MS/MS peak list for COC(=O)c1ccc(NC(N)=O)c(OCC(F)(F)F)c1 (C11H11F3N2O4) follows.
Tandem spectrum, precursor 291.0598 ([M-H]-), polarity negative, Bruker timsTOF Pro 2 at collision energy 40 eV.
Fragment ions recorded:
Mass & rel_int & Annotation \\
101.027 & 61 & C7H3N- \\
102.035 & 27 & C7H4N- \\
106.030 & 40 &  \\
130.030 & 77 & C8H4NO- \\
145.017 & 32 & C8H3NO2- \\
149.028 & 23 &  \\
150.019 & 41 &  \\
160.041 & 100 & C9H6NO2- \\
